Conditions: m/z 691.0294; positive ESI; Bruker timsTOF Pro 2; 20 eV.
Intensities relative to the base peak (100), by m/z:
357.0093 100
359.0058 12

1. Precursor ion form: [2M+Na]+
2. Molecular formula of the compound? C13H10N4O3S2
